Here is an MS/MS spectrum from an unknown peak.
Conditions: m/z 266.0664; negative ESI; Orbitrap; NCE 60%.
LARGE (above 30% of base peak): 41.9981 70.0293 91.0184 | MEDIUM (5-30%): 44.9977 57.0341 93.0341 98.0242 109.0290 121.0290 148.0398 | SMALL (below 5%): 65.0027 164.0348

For [M-H]- the neutral molecule weighs 266.0664 + 1.0073 = 267.0737.
Considering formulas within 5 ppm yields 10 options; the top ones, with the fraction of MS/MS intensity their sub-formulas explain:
C10H15F2NO3S -1.5 ppm, 96%
C12H13NO6 -2.3 ppm, 100%
C13H14FNO2S +2.8 ppm, 98%
Evidence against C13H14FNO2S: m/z 164.0348 is matched only by C8H6NO3- from C12H13NO6.
Consensus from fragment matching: C12H13NO6 (-2.3 ppm error, RDBE 7).
Fragment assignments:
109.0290 C6H5O2-, loss of C6H7NO4
98.0242 C4H4NO2-, loss of C8H8O4
91.0184 C6H3O-, loss of C6H9NO5
70.0293 C3H4NO-, loss of C9H8O5
41.9981 CNO-, loss of C11H12O5; cyanate
Our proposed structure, CC(O)(CNC(=O)c1ccc2c(c1)OCO2)C(=O)O, matches the formula C12H13NO6.
